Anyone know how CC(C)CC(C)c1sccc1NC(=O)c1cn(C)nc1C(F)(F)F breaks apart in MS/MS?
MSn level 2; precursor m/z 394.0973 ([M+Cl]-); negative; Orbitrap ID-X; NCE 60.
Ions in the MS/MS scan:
68.9953 → 100
149.0328 → 84
41.9981 → 72
109.0204 → 17
112.9851 → 17
223.1147 → 11
